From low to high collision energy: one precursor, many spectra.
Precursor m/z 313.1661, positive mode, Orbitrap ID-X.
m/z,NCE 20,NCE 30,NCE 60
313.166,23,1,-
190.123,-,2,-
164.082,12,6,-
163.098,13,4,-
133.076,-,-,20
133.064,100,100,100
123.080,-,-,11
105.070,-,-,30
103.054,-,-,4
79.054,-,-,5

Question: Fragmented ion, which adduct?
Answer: [M+H]+
Question: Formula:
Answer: C17H20N4O2
Question: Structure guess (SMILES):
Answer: c1cc(C)c(C)cc1C(=O)NCCCNC(=O)c1cnccn1
